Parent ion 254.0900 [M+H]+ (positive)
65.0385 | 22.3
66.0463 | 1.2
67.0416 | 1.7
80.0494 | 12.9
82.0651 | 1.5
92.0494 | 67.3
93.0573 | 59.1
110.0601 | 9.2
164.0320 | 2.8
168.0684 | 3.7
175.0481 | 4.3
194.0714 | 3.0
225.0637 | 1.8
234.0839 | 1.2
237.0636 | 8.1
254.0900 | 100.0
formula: C12H10F3N3
rdbe: 8
smiles: FC(F)(F)c1ccnc(NCc2cccnc2)c1
instrument: Orbitrap ID-X
collision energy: stepped or merged NCE 20/45/60
